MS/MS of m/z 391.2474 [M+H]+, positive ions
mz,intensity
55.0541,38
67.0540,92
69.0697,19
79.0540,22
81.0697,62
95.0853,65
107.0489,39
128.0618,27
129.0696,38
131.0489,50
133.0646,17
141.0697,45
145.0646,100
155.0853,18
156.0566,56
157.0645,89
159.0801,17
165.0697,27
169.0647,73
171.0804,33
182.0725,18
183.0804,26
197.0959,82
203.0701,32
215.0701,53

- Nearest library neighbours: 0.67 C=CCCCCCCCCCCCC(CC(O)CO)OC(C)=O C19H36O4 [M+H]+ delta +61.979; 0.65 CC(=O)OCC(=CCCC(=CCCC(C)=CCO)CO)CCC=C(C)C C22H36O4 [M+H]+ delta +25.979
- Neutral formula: C23H34O5
- Fragment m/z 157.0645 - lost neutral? C12H26O4
- Compound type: Benzene and substituted derivatives / Phenoxyacetic acid derivatives
- Propose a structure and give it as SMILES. CCCCCC(O)CCC1C(O)CC2Cc3c(cccc3OCC(=O)O)CC21
- Name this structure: Treprostinil
- Instrument: Orbitrap ID-X
- Energy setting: NCE 60
